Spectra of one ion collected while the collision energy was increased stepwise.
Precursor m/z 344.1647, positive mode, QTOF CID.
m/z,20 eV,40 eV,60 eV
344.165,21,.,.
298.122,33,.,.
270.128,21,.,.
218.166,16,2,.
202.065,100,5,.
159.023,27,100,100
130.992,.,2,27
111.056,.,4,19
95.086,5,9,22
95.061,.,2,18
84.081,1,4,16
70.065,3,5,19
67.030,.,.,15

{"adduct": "[M+H]+", "formula": "C15H25N3O4S", "smiles": "CCOC(=O)C1CCC(C)N(S(=O)(=O)c2cnn(CC)c2)C1C"}
